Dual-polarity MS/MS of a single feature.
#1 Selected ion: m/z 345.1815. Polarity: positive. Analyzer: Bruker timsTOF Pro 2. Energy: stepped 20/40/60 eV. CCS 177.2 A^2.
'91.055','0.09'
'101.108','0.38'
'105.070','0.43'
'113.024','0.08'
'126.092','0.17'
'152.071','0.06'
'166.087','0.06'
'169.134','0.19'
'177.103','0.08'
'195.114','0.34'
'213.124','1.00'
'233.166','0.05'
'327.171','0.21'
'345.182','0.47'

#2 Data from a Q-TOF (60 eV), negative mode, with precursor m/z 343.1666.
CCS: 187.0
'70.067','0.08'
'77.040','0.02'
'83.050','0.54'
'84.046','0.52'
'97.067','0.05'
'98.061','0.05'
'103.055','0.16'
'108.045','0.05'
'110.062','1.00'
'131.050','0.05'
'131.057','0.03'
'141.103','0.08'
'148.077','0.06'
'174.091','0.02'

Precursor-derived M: 344.1742 from 345.1815 as [M+H]+, 344.1739 from 343.1666 as [M-H]-.
Formula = C19H24N2O4
Fragments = from the [M-H]- precursor, 141.103 C7H13N2O-, 110.062 C6H8NO-, 103.055 C8H7-, 84.046 C4H6NO-, 83.050 C5H7O-
Smiles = O=C(CCc1ccccc1)N1CCCN(C(=O)C2(C(=O)O)CC2)CC1
